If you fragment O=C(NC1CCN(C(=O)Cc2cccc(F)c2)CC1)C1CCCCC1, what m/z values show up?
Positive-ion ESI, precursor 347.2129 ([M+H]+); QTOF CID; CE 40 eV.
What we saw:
(83.086 | 100) = C6H11+
(84.082 | 95) = C5H10N+
(109.046 | 70) = C7H6F+
(150.072 | 7) = C9H9FN+
(178.067 | 10) = C10H9FNO+
(211.182 | 10) = C12H23N2O+
(220.114 | 85) = C13H15FNO+
(237.140 | 27) = C13H18FN2O+
